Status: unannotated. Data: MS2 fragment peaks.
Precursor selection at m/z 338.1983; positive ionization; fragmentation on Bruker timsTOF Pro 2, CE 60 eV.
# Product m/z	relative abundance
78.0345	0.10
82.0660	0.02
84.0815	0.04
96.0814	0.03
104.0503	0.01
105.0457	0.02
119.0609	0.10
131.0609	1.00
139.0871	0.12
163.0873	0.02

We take [M+H]+, so the intact neutral weighs 338.1983 - 1.0073 = 337.1910 Da.
22 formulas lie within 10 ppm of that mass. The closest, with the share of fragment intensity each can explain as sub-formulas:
C16H24FN5O2 -1.1 ppm, 100%
C19H23N5O +2.3 ppm, 100%
C17H28N3O2P -2.6 ppm, 100%
C18H28ClN3O -3.2 ppm, 100%
Tied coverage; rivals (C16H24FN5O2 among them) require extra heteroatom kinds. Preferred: C19H23N5O, +2.3 ppm, RDBE 11.
Annotated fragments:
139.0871 C7H11N2O+, loss of C12H13N3
131.0609 C8H7N2+, loss of C11H17N3O
119.0609 C7H7N2+, loss of C12H17N3O
84.0815 C5H10N+, loss of C14H14N4O; tetrahydropyridinium (piperidine type)
These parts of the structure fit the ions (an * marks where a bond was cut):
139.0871 *C(*)c1nnc(C2CCC2)o1
131.0609 *Cc1cnc2ccccn12
119.0609 *c1cnc2ccccn12
84.0815 *C1CCCCN1*
Best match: c1ccn2c(CN3CCCCC3c3nnc(C4CCC4)o3)cnc2c1 [C19H23N5O]
